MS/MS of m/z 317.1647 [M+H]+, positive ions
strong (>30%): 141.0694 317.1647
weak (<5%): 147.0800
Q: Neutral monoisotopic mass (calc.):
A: 316.1576
Q: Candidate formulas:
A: C21H20N2O (-0.4 ppm), C11H18F2N8O (+0.8 ppm), C9H23F2N6O2P (-4.4 ppm); 17 CHNOPSFCl formulas within 5 ppm
Q: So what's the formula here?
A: C21H20N2O
Q: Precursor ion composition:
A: C21H21N2O+
Q: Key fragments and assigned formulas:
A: 141.0694 C11H9+
Q: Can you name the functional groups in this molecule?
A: alcohol; benzene ring; imidazole
Q: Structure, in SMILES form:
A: c1cccc2c(Cn3c(CCCO)nc4ccccc43)cccc12
Q: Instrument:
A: Orbitrap ID-X
Q: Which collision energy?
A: NCE 20
